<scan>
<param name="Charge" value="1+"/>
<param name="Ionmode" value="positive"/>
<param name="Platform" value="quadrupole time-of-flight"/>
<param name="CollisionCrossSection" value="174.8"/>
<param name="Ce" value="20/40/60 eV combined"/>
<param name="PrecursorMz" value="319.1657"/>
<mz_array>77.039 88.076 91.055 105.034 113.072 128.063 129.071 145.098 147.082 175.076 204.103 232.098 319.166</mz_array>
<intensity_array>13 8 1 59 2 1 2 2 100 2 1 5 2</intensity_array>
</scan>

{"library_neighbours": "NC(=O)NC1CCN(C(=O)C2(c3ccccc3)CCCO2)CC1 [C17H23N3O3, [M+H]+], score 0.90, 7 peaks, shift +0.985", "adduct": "[M+H]+", "formula": "C17H22N2O4", "fragments": "232.098 C13H14NO3+, 147.082 C10H11O+, 105.034 C7H5O+, 88.076 C4H10NO+, 77.039 C6H5+", "smiles": "COCCN1CN(C(=O)C2(c3ccccc3)CCCO2)CC1=O"}
